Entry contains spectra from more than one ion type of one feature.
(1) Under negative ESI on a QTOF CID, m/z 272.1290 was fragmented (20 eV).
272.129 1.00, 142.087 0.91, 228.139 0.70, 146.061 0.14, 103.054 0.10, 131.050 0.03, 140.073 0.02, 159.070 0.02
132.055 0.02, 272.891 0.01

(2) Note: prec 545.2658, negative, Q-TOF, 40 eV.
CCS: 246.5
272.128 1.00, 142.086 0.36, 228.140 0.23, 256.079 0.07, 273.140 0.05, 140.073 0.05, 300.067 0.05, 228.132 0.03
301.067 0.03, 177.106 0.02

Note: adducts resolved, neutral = 273.1363 from 272.1290 as [M-H]-; 273.1365 from 545.2658 as [2M-H]-.
1. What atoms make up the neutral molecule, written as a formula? C16H19NO3
2. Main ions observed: from the [M-H]- precursor, 228.139 C15H18NO-, 146.061 C9H8NO-, 142.087 C7H12NO2-, 103.054 C8H7-
3. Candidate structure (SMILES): c1ccc2c(c1)C(C(=O)N1CC(C)C(C)(C(=O)O)C1)C2
